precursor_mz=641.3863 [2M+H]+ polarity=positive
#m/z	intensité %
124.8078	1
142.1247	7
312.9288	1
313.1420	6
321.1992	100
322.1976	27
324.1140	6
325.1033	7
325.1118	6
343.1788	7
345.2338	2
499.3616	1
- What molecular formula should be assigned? C18H25FN2O2
- What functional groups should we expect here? alcohol, urea, benzene ring, piperidine, aryl fluoride
- Structure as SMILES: C1CC(O)CC2(CCC2)N1C(=O)NCCc1cc(C)ccc1F
- Instrument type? Bruker timsTOF Pro 2
- Which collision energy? 20 eV
- CCS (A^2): 239.8
